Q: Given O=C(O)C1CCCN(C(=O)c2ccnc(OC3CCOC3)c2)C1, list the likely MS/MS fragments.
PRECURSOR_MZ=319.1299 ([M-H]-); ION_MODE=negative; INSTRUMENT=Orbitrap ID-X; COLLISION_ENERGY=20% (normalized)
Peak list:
strong (>30%): 275.1400 319.1299
medium (5-30%): 249.0668
weak (<5%): 94.0292
